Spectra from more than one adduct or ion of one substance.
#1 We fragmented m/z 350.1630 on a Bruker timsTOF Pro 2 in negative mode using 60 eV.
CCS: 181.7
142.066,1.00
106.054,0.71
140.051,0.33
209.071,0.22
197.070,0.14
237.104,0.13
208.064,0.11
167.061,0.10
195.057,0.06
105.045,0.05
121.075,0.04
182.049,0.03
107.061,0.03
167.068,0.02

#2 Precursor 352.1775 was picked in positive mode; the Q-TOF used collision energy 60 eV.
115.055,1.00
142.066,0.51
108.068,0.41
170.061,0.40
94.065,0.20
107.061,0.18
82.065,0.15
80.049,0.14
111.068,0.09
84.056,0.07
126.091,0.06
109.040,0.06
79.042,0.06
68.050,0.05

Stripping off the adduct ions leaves 351.1703 from 350.1630 as [M-H]-; 351.1702 from 352.1775 as [M+H]+.
formula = C19H21N5O2
fragments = from the [M-H]- precursor, 209.071 C13H9N2O-, 197.070 C12H9N2O-, 142.066 C10H8N-, 140.051 C10H6N-, 106.054 C6H6N2-
smiles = COC1CN(C(=O)c2c[nH]cc2-c2ccccc2)CC1c1cn(C)nn1
